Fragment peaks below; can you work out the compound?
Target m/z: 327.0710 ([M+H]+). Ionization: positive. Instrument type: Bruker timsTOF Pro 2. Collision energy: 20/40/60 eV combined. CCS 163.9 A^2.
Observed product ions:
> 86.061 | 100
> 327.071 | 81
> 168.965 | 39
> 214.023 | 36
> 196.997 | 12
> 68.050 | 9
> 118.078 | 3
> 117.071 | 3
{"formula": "C14H19BrN2O2", "groups": "amide, alcohol, secondary amine, benzene ring, pyrrolidine, aryl bromide", "smiles": "CC(Cc1cccc(Br)c1)NC(=O)C1CC(O)CN1"}
